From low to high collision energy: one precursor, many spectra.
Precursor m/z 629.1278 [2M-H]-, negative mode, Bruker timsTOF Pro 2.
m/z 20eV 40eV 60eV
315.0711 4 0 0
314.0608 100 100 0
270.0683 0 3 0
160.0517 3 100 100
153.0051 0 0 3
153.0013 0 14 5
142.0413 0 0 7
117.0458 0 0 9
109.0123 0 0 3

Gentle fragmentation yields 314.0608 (C15H12N3O3S-) as the main ion, while stronger fragmentation makes 160.0517 (C8H6N3O-) the main ion.
FRAGMENTS	314.0608 C15H12N3O3S-, 160.0517 C8H6N3O-, 153.0013 C7H5O2S-
FORMULA	C15H13N3O3S
SMILES	O=C(O)CC(NC(=O)c1cccc2cn[nH]c12)c1cccs1
